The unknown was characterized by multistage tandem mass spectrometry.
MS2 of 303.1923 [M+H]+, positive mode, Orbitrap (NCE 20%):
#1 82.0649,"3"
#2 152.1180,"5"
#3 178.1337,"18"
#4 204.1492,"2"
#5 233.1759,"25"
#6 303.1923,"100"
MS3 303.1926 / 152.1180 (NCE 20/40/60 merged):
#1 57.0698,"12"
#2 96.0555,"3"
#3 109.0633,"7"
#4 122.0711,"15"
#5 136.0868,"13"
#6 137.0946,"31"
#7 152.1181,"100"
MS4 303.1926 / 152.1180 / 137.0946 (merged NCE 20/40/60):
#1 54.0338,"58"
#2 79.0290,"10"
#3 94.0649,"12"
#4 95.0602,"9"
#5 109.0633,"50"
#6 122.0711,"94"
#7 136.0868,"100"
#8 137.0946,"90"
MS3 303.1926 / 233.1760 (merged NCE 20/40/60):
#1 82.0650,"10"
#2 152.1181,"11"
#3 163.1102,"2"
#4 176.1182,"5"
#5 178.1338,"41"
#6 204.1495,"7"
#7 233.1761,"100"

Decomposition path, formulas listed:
C15H23N6O+, minus C7H9N3O gives C8H14N3+, minus CH3 gives C7H11N3+
C15H23N6O+, minus C2H2N2O gives C13H21N4+
So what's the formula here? C15H22N6O. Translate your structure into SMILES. CC(C)(C)c1ccc(N2CCN(Cc3ncon3)CC2)nn1.
